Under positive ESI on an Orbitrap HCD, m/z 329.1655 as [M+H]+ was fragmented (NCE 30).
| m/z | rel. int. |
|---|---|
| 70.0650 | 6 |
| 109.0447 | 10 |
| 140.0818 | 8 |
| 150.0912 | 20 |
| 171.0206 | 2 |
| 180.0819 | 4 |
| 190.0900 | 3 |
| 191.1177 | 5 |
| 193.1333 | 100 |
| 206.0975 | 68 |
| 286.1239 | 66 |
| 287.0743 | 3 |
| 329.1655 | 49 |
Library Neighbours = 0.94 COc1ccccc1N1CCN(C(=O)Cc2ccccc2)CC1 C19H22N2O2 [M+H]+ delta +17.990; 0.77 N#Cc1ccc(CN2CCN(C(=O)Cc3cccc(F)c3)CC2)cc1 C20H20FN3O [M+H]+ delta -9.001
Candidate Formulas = C19H21FN2O2 (-1.5 ppm), C12H21FN8S (-3.6 ppm), C14H30ClO4P (+3.7 ppm), C16H22F2N2O3 (-5.0 ppm); 23 CHNOPSFCl formulas within 5 ppm
Formula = C19H21FN2O2
Fragments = 286.1239 C17H17FNO2+, 206.0975 C12H13FNO+, 193.1333 C11H17N2O+
Smiles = c1ccc(F)cc1CC(=O)N1CCN(c2ccccc2OC)CC1
